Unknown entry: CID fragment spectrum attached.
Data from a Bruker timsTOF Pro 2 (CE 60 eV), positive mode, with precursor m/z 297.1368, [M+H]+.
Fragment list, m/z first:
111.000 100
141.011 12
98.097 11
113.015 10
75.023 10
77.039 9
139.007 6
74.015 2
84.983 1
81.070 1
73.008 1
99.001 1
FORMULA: C15H21ClN2O2
SMILES: CC1CC(N)CCN1C(=O)CCOc1cccc(Cl)c1
NAME: 1-(4-amino-2-methylpiperidin-1-yl)-3-(3-chlorophenoxy)propan-1-one
